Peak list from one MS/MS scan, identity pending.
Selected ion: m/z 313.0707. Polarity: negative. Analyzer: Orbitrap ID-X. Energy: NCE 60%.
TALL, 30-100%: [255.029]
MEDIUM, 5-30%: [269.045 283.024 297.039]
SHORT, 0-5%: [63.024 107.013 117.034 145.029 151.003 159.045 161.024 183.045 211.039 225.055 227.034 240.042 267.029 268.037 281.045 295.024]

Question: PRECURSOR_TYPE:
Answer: [M-H]-
Question: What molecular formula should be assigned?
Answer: C17H14O6
Question: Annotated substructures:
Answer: phenol; methoxy; benzene ring
Question: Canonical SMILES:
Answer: O(C)c1ccc(-c2cc(=O)c3c(O)cc(O)cc3o2)cc1OC
Question: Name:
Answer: 4'-METHYLCHRYSOERIOL
Question: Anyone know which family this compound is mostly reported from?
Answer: Asteraceae
